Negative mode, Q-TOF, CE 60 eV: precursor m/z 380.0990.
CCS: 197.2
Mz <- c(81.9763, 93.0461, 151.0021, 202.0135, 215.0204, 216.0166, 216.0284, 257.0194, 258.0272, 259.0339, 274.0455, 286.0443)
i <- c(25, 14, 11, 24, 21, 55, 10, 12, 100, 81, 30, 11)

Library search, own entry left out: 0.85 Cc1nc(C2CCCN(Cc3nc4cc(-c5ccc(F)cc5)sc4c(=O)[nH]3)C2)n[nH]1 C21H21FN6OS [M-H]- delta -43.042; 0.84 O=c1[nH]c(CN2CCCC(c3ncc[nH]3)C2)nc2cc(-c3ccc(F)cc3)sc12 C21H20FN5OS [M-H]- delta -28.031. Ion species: [M-H]-. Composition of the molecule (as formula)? C19H16FN5OS. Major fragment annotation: 274.0455 C13H9FN3OS-; 257.0194 C13H6FN2OS-; 216.0166 C11H5FN2S-; 93.0461 C5H5N2-. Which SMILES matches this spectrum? O=c1[nH]c(CN2CCc3cn[nH]c3C2)nc2cc(-c3ccc(F)cc3)sc12. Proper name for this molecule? 6-(4-fluorophenyl)-2-({1H,4H,5H,6H,7H-pyrazolo[3,4-c]pyridin-6-yl}methyl)-3H,4H-thieno[3,2-d]pyrimidin-4-one.
